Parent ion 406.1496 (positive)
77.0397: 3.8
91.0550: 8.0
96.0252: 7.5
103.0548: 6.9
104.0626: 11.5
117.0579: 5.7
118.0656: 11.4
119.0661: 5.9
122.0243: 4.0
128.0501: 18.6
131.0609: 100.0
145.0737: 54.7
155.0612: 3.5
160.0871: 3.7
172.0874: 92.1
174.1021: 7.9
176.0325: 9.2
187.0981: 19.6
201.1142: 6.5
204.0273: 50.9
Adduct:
[M+H]+
Candidate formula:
C19H18F3N5O2
RDB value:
12
Canonical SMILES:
CC(c1ccc(-n2cncn2)cc1)N(C)C(=O)c1cccnc1OCC(F)(F)F
Which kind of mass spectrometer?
Bruker timsTOF Pro 2
Collision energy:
60 eV
CCS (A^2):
194.5
